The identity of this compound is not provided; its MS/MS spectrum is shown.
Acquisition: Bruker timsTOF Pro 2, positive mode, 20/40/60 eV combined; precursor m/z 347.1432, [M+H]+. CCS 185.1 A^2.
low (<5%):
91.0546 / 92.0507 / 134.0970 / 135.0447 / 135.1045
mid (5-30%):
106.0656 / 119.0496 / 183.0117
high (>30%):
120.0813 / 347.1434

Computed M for [M+H]+: 347.1432 - 1.0073 = 346.1359
Accurate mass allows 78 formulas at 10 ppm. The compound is C18H22N2O3S (+2.3 ppm, 9 rings plus double bonds).
Product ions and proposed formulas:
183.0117 C8H7O3S+, loss of C10H16N2
135.1045 C9H13N+, loss of C9H10NO3S
120.0813 C8H10N+, loss of C10H13NO3S
119.0496 C8H7O+, loss of C10H16N2O2S
106.0656 C7H8N+, loss of C11H15NO3S
92.0507 C6H6N+, loss of C12H17NO3S
91.0546 C7H7+, loss of C11H16N2O3S; benzyl/tropylium
Annotation: n1cccc(C(CNS(=O)(=O)c2ccc3c(c2)CCO3)C(C)C)c1, C18H22N2O3S
